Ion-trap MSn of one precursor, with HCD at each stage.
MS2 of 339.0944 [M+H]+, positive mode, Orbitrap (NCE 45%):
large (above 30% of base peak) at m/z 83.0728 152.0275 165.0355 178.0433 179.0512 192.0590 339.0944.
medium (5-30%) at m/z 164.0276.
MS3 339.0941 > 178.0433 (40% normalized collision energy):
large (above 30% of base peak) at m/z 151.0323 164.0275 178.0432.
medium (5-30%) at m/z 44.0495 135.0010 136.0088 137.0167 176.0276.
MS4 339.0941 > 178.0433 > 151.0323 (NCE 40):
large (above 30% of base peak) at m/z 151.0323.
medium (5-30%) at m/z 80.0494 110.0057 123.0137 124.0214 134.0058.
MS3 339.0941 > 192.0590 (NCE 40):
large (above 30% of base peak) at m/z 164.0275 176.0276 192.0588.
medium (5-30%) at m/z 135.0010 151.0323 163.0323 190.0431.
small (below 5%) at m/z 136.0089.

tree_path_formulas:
C14H19N4O2S2+ -(C6H11NO2S)-> C8H8N3S+ -(CHN)-> C7H7N2S+
C14H19N4O2S2+ -(C5H9NO2S)-> C9H10N3S+
Formula	C14H18N4O2S2
Name	1-(cyclopropanesulfonyl)-4-{thieno[2,3-d]pyrimidin-4-yl}-1,4-diazepane
Smiles	O=S(=O)(C1CC1)N1CCCN(c2ncnc3sccc23)CC1
